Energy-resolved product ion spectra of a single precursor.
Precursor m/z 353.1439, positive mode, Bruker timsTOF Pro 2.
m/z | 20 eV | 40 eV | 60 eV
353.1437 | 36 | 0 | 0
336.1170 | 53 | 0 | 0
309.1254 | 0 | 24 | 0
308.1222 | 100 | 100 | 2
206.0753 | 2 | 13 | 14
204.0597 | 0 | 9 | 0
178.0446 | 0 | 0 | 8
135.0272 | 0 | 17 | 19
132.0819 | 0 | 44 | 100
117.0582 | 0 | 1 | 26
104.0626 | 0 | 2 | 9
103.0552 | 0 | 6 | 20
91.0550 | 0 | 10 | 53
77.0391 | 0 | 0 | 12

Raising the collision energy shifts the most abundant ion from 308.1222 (C18H18N3S+) to 132.0819 (C9H10N+).
Question: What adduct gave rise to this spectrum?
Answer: [M+H]+
Question: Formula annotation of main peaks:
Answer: 336.1170 C19H18N3OS+; 308.1222 C18H18N3S+; 206.0753 C10H12N3S+; 135.0272 C8H7S+; 132.0819 C9H10N+; 103.0552 C8H7+; 91.0550 C7H7+; 77.0391 C6H5+
Question: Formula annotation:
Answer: C19H20N4OS
Question: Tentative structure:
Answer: c1ccccc1CC(Sc1nnc(-c2ccc(CC)cc2)[nH]1)C(N)=O
